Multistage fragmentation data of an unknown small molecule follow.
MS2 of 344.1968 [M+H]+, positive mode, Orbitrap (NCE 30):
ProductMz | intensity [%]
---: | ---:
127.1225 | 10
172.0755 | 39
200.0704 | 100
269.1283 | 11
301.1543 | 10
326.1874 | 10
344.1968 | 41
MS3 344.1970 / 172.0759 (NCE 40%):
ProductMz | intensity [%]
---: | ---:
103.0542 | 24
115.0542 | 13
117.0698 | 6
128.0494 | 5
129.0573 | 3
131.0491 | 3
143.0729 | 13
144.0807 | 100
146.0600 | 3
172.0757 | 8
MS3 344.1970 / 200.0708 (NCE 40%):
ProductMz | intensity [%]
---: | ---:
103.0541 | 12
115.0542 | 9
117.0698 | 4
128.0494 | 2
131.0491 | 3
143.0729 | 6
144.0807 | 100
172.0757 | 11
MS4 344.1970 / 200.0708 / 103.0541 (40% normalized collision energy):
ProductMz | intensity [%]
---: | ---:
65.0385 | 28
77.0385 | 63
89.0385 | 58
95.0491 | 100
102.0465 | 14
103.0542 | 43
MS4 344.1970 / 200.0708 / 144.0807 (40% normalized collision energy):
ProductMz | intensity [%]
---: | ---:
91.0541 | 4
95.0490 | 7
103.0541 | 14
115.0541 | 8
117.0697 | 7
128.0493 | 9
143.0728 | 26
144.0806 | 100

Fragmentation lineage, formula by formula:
C19H26N3O3+, minus C8H16N2O2 gives C11H10NO+
C19H26N3O3+, minus C7H16N2O gives C12H10NO2+, minus C2O2 gives C10H10N+
1. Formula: C19H25N3O3
2. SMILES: Cc1c(C(=O)N2CCN(CC(C)O)CC2)c2ccccc2n(C)c1=O
